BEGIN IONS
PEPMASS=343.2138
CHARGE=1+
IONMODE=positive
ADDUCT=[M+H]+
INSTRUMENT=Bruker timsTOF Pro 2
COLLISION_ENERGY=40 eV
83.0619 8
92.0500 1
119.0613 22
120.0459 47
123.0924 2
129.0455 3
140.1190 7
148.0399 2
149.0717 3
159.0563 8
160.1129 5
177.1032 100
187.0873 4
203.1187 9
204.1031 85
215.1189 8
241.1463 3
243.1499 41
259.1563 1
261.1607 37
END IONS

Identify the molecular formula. C19H26N4O2
Q: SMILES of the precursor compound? c1cnc(C)n1CCCNC(=O)c1ccccc1NC(=O)C(C)(C)C
State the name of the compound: 2-(2,2-dimethylpropanamido)-N-[3-(2-methyl-1H-imidazol-1-yl)propyl]benzamide
